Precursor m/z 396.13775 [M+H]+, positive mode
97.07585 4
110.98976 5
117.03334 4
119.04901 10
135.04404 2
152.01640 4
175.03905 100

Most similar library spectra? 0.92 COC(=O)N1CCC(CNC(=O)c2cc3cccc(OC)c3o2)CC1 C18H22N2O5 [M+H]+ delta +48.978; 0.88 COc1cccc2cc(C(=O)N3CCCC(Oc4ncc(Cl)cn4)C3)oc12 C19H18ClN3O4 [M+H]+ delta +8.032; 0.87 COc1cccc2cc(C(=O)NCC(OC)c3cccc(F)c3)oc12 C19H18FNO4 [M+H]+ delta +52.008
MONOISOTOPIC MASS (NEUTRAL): 395.1304
Which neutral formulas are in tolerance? C21H21N3O3S (+0.3 ppm), C15H26ClF4NO2S (-1.1 ppm), C18H25ClF3NOS (+1.8 ppm); 70 CHNOPSFCl formulas within 5 ppm
Give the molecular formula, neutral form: C21H21N3O3S
Precursor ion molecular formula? C21H22N3O3S+
What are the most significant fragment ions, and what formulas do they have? 175.03905 C10H7O3+, 119.04901 C8H7O+, 117.03334 C8H5O+
SMILES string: COc1cccc2cc(C(=O)NCC(c3ccsc3)n3nc(C)cc3C)oc12
Instrument: Orbitrap ID-X
Which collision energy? 60% (normalized)
